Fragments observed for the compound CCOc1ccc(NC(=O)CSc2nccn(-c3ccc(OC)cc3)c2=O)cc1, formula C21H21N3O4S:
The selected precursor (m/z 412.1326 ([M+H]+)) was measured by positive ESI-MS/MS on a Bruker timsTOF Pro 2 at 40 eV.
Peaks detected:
> 30 %: m/z 247.054 [C12H11N2O2S+]
5–30 %: m/z 172.064 / 187.087 / 219.059 [C11H11N2OS+] / 249.052 / 275.049 [C13H11N2O3S+]
≤ 5 %: m/z 156.068 / 160.076 [C10H10NO+]
CCS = 207.8
